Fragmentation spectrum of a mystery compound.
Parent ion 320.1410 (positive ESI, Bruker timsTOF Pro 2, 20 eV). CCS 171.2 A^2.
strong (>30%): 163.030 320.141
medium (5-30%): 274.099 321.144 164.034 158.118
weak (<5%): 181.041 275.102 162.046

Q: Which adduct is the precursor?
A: [M+H]+
Q: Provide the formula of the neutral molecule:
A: C16H18FN3O3
Q: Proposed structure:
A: CCOC(=O)C1CCCN(C(=O)c2c(F)ccc3[nH]cnc23)C1
